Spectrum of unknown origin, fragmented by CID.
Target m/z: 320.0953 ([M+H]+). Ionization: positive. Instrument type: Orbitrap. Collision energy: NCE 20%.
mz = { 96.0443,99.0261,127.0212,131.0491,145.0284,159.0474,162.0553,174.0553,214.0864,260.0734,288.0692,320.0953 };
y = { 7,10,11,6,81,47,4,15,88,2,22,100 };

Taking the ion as [M+H]+, the neutral mass is 320.0953 - 1.0073 = 319.0880 Da.
Mass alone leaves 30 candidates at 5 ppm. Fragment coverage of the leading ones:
C14H11F2N5O2 -0.2 ppm, 92%
C16H17NO4S +0.6 ppm, 100%
C15H15FN3O2P -1.8 ppm, 92%
C11H12F3N5O3 -3.8 ppm, 85%
C10H18N5O3PS +3.8 ppm, 93%
Chosen: C16H17NO4S. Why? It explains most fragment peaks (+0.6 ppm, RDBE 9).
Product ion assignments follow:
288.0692 C15H14NO3S+, loss of methanol (CH4O)
214.0864 C13H12NO2+, loss of C3H6O2S
174.0553 C10H8NO2+, loss of C6H10O2S
162.0553 C9H8NO2+, loss of C7H10O2S
159.0474 C7H11O2S+, loss of C9H7NO2
145.0284 C9H5O2+, loss of C7H13NO2S
127.0212 C6H7OS+, loss of C10H11NO3
99.0261 C5H7S+, loss of C11H11NO4
96.0443 C5H6NO+, loss of C11H12O3S
Which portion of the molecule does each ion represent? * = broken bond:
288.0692 *C(=O)CSC1CCN(C(=O)c2cc3ccccc3o2)C1
214.0864 *C1CCN(C(=O)c2cc3ccccc3o2)C1
162.0553 *N(*)C(=O)c1cc2ccccc2o1
159.0474 *CCC(C*)SCC(=O)OC
Record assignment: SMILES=COC(=O)CSC1CCN(C(=O)c2cc3ccccc3o2)C1; formula=C16H17NO4S
